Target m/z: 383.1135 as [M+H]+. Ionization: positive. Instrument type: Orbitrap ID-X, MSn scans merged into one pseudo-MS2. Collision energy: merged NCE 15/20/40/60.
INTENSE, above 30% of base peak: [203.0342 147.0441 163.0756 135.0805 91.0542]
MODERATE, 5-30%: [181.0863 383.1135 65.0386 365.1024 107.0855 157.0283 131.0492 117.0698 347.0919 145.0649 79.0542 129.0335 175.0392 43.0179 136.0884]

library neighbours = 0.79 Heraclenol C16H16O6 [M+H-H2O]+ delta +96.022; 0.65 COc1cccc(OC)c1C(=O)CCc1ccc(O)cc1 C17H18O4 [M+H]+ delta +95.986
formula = C21H18O7
neutral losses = H2O (water) to 365.1024
class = Phenylpropanoids and polyketides > Coumarins and derivatives > Furanocoumarins
smiles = C1(C)(CC2C=C(C)C(=O)O2)OC1COc1c2occc2cc2ccc(=O)oc12
name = 2',3'-Epoxyindicolactone
